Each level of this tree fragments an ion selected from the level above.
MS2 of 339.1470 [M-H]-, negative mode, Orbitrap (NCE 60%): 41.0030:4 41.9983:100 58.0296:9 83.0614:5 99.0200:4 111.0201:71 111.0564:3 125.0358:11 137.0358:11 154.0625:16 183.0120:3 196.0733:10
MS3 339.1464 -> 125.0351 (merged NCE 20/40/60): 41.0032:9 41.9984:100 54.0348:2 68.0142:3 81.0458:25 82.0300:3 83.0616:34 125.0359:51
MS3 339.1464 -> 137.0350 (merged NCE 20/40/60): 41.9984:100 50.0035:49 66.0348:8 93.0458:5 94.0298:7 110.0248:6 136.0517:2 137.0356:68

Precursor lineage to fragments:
C18H19N4O3- -(C13H14N2O)-> C5H5N2O2-
C18H19N4O3- -(C12H14N2O)-> C6H5N2O2-
Q: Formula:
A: C18H20N4O3
Q: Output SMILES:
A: Cc1ccc2[nH]cc(CCC(=O)N3CCN4C(=O)NC(=O)C4C3)c2c1
